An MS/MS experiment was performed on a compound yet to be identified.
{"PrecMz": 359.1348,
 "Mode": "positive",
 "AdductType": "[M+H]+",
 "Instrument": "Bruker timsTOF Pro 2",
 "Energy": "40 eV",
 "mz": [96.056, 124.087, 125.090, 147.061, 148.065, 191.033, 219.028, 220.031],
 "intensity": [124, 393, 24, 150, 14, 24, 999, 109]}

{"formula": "C18H19FN4OS", "groups": "amide; benzene ring; thiophene; aryl fluoride", "smiles": "CCn1nc(C)c(CNC(=O)c2cc(-c3ccc(F)cc3)c(C)s2)n1"}
